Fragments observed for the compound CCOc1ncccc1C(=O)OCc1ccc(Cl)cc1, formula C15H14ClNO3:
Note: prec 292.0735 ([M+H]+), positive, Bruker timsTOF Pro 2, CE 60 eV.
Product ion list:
- over 30%: 89.0387 125.0157
- 5 to 30%: 90.0463 98.9999
